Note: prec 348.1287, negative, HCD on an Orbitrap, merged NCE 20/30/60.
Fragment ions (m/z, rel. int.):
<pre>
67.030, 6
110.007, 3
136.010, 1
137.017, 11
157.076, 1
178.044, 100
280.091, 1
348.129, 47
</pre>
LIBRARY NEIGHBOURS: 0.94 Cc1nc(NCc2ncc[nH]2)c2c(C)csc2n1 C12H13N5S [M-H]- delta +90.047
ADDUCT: [M-H]-
CANDIDATE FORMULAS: C19H19N5S (-0.4 ppm), C17H21FN3O2P (+1.2 ppm), C8H19ClF3N9O (+1.9 ppm), C16H26ClFNO2P (-4.0 ppm), C17H26Cl2FNO (-4.5 ppm); 30 CHNOPSFCl formulas within 5 ppm
FORMULA: C19H19N5S
FRAGMENTS: 178.044 C8H8N3S-, 67.030 C3H3N2-
SMILES: Cc1nc(NCc2ccccc2Cn2ccnc2)c2c(C)csc2n1
